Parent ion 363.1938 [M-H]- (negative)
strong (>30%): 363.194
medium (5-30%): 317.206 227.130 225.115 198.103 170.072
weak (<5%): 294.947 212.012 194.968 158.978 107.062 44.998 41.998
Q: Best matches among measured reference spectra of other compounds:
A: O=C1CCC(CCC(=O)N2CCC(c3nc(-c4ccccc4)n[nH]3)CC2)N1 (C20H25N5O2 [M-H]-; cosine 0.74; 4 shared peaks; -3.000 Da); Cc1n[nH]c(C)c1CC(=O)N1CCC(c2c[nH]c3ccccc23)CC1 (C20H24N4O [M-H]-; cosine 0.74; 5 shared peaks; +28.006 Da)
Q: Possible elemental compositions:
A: C20H24N6O (-0.2 ppm), C20H32N2S2 (+1.1 ppm), C17H33O6P (-1.1 ppm); 22 CHNOPSFCl formulas within 5 ppm
Q: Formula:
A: C20H24N6O
Q: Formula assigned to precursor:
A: C20H23N6O-
Q: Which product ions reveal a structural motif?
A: 41.998 = cyanate
Q: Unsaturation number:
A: 12
Q: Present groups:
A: amide; benzene ring; piperidine; imidazole
Q: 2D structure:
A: CC(C)(C(=O)N1CCC(c2nc(-c3ccccc3)n[nH]2)CC1)c1cnc[nH]1
Q: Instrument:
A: Orbitrap ID-X
Q: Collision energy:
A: NCE 20/45/60 merged
